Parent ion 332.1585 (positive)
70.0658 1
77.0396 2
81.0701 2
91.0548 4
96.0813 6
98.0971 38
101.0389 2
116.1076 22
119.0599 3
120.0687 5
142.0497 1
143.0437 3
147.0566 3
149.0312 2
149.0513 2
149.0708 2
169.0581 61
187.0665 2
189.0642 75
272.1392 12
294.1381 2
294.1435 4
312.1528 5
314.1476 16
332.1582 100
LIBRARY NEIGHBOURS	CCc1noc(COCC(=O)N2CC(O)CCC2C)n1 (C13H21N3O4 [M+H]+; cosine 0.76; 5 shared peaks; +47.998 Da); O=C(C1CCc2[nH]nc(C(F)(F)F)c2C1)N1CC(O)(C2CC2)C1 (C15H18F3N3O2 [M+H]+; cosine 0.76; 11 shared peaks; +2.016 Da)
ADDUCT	[M+H]+
FORMULA	C15H20F3N3O2
NAME	1-[3-(trifluoromethyl)-4,5,6,7-tetrahydro-1H-indazole-5-carbonyl]azepan-4-ol
SMILES	O=C(C1CCc2[nH]nc(C(F)(F)F)c2C1)N1CCCC(O)CC1
INSTRUMENT	Bruker timsTOF Pro 2
COLLISION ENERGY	stepped 20/40/60 eV
CCS	171.5
